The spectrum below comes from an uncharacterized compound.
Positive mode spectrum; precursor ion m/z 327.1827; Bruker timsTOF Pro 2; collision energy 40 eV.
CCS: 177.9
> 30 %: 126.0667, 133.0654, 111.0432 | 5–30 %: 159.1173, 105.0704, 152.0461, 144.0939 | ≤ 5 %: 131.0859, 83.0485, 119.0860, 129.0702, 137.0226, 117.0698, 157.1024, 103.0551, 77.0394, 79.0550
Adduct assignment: [M+H]+
Which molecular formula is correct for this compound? C18H22N4O2
Report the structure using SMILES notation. COc1cncnc1NC(=O)N1CCCC1c1cccc(C)c1C
Compound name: 2-(2,3-dimethylphenyl)-N-(5-methoxypyrimidin-4-yl)pyrrolidine-1-carboxamide
